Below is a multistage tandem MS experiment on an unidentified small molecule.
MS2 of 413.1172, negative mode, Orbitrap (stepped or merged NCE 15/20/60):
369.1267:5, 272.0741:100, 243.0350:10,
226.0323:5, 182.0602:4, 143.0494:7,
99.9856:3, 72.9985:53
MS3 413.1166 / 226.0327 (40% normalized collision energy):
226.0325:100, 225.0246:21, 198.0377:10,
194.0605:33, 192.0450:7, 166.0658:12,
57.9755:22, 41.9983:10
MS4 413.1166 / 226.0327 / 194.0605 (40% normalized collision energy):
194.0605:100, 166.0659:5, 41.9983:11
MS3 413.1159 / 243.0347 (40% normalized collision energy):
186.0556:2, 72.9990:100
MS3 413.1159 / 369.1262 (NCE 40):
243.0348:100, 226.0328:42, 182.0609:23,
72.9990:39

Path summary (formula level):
C21H21N2O5S-, minus CO2 gives C20H21N2O3S-
- Which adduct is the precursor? [M-H]-
- Give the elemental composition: C21H22N2O5S
- Superclass/class: Carboxylic acids and derivatives / Amino acids, peptides, and analogues
- What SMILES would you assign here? CCOc1ccc2ccccc2c1C(=O)NC1C(=O)N2C1SC(C)(C)C2C(=O)O
- What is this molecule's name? nafcillin
